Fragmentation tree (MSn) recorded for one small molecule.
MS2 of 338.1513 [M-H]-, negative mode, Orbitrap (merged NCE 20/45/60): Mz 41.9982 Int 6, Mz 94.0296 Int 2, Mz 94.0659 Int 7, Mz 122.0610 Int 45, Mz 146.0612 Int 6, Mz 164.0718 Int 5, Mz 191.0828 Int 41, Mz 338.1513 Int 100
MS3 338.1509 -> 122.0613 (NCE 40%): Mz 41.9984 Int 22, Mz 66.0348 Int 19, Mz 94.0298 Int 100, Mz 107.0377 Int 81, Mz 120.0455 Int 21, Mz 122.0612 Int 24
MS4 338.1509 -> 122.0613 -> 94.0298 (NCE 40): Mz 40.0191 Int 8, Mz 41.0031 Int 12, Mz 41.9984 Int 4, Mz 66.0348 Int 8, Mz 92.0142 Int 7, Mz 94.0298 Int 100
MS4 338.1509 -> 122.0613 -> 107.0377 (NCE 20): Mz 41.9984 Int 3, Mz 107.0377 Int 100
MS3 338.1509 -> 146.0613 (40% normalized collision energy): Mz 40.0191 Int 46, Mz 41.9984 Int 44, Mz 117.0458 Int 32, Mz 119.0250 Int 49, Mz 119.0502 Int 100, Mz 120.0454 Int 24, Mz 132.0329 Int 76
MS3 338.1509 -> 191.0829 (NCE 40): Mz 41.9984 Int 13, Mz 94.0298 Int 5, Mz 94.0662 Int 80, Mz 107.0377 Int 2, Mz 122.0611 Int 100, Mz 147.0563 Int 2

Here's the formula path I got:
C19H20N3O3- -(C12H12N2O2)-> C7H8NO- -(C2H4)-> C5H4NO-
C19H20N3O3- -(C12H12N2O2)-> C7H8NO- -(CH3)-> C6H5NO-
C19H20N3O3- -(C10H12N2O2)-> C9H8NO-
C19H20N3O3- -(C9H9NO)-> C10H11N2O2-
{"formula": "C19H21N3O3", "smiles": "CCc1cc(C(=O)N2CCN(C(=O)c3ccccc3)CC2)cc(=O)[nH]1", "name": "4-(4-benzoylpiperazine-1-carbonyl)-6-ethyl-1,2-dihydropyridin-2-one"}
